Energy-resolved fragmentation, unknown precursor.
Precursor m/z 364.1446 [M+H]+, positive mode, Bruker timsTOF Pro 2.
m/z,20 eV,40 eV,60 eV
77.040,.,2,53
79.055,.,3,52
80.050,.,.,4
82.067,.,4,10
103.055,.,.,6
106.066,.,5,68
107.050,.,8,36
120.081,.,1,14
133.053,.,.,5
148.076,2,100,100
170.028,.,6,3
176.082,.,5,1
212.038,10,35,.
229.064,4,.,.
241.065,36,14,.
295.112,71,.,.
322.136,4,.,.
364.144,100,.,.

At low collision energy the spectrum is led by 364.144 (C16H22N5O3S+); at high energy, 148.076 (C9H10NO+) takes over.
1. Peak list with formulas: 295.112 C14H19N2O3S+; 241.065 C10H13N2O3S+; 212.038 C9H10NO3S+; 148.076 C9H10NO+; 120.081 C8H10N+; 106.066 C7H8N+; 82.067 C5H8N+; 77.040 C6H5+
2. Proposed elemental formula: C16H21N5O3S
3. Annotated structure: CC(=O)Nc1cc(S(=O)(=O)N2CCC(n3cncn3)CC2)ccc1C
